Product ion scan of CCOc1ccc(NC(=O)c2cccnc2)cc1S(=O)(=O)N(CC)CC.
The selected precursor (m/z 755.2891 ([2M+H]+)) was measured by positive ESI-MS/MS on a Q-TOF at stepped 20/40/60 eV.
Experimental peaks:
(72.0809 0.04)(C4H10N+) (106.0292 0.08)(C6H4NO+) (241.0979 0.20)(C14H13N2O2+) (378.1484 1.00)(C18H24N3O4S+)
